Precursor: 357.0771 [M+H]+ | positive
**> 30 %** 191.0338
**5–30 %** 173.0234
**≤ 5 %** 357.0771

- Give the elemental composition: C22H12O5
- Which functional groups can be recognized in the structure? ketone; phenol; benzene ring; furan
- Compound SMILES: O=C(c1cc2ccccc2oc1=O)c1coc2c1cc(O)c1ccccc12
- MS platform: Orbitrap ID-X
- CE: NCE 20%
